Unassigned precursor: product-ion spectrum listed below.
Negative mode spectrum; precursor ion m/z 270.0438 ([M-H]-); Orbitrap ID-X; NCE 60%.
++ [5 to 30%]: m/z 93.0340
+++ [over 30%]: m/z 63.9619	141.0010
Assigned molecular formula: C11H13NO5S. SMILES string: O=C(O)C1CC(O)CN1S(=O)(=O)c1ccccc1.
